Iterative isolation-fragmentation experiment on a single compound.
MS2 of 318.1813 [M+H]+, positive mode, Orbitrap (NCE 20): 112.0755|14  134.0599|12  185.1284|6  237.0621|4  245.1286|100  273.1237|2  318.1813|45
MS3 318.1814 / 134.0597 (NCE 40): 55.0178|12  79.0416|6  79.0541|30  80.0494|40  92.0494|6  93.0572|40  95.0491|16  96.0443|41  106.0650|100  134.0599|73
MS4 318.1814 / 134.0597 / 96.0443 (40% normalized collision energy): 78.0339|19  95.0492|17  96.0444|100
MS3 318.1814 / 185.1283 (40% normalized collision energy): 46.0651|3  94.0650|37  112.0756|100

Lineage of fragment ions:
C17H24N3O3+, minus C9H16N2O2 gives C8H8NO+, minus C3H2 gives C5H6NO+
C17H24N3O3+, minus C8H7NO gives C9H17N2O2+
Proposed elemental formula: C17H23N3O3. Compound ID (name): (3aS,6aS)-N,N-dimethyl-4-[3-(pyridin-3-yl)propanoyl]-hexahydro-2H-furo[3,2-b]pyrrole-5-carboxamide. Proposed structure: CN(C)C(=O)C1CC2OCCC2N1C(=O)CCc1cccnc1.
